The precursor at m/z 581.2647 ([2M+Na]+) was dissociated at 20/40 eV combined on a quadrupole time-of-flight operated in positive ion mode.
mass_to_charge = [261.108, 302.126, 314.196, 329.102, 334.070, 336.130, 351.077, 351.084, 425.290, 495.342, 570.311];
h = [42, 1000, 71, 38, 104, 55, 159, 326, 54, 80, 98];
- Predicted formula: C17H17N3O
